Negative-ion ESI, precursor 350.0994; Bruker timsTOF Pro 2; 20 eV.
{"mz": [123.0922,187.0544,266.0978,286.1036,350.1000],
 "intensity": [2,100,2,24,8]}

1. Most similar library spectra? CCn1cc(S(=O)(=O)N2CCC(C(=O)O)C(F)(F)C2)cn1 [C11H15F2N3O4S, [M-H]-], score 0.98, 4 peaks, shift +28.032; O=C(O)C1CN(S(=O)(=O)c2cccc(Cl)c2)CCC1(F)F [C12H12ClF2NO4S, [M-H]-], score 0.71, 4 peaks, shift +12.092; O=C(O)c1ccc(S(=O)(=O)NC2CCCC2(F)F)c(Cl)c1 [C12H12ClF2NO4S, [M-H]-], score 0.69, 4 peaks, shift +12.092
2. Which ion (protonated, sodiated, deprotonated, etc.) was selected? [M-H]-
3. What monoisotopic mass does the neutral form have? 351.1064
4. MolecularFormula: C13H19F2N3O4S
5. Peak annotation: 286.1036 C12H17FN3O2S-, 187.0544 C7H11N2O2S-
6. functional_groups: carboxylic acid; sulfonamide; piperidine; pyrazole
7. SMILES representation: CCn1nc(C)c(S(=O)(=O)N2CCC(C(=O)O)C(F)(F)C2)c1C
